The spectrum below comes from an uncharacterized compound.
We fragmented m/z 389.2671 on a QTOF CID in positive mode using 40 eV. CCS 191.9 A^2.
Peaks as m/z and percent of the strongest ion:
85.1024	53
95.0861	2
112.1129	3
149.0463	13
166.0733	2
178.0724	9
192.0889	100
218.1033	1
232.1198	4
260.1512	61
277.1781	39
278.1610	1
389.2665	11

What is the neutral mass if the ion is [M+H]+? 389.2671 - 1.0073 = 388.2598 Da.
Of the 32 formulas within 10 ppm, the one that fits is C20H32N6O2 (+3.0 ppm, RDBE 8).
Fragment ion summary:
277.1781 C13H21N6O+, loss of C7H12O
260.1512 C13H18N5O+, loss of C7H15NO
232.1198 C11H14N5O+, loss of C9H19NO
192.0889 C8H10N5O+, loss of C12H23NO
178.0724 C7H8N5O+, loss of C13H25NO
149.0463 C6H5N4O+, loss of C14H28N2O
85.1024 C6H13+, loss of C14H20N6O2
Bond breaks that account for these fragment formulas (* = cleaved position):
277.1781 *NC(C)C1CCCN(c2nc3c(cnn3C)c(=O)[nH]2)C1
260.1512 *C(C)C1CCCN(c2nc3c(cnn3C)c(=O)[nH]2)C1
232.1198 *C1CCCN(c2nc3c(cnn3C)c(=O)[nH]2)C1
149.0463 *c1nc2c(cnn2C)c(=O)[nH]1
Structure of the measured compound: 2,2,3-trimethyl-N-[1-(1-{1-methyl-4-oxo-1H,4H,5H-pyrazolo[3,4-d]pyrimidin-6-yl}piperidin-3-yl)ethyl]butanamide, C20H32N6O2, CC(C)C(C)(C)C(=O)NC(C)C1CCCN(c2nc3c(cnn3C)c(=O)[nH]2)C1.
